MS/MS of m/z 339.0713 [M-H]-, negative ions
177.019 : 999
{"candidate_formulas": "C7H17ClF3N6O2P (-1.6 ppm), C15H16O9 (-2.5 ppm), C9H15ClF2N8S (-3.3 ppm); 50 CHNOPSFCl formulas within 5 ppm", "formula": "C15H16O9", "np_class": "Shikimates and Phenylpropanoids; Coumarins; Simple coumarins", "smiles": "O=c1ccc2ccc(O)c(OC3OC(CO)C(O)C(O)C3O)c2o1", "name": "Daphnetin-8-glucoside", "main_family": "Thymelaeaceae", "instrument": "Orbitrap ID-X", "collision_energy": "NCE 30"}
